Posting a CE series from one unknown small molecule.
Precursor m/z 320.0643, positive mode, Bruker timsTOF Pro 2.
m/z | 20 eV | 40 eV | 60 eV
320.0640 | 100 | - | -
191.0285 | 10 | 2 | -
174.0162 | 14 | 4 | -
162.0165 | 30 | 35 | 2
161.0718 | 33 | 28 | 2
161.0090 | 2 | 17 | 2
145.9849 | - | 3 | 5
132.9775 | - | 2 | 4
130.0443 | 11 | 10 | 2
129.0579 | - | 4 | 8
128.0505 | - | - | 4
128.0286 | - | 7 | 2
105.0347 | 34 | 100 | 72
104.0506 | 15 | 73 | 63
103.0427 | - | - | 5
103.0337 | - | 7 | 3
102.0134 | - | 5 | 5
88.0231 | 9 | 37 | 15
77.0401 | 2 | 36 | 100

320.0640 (C13H14N5OS2+) dominates at low energy and 77.0401 (C6H5+) at high energy.
ADDUCT	[M+H]+
FRAGMENTS	174.0162 C5H8N3S2+, 162.0165 C4H8N3S2+, 161.0718 C9H9N2O+, 130.0443 C4H8N3S+, 77.0401 C6H5+
FORMULA	C13H13N5OS2
SMILES	CCNc1nnc(SCc2noc(-c3ccccc3)n2)s1
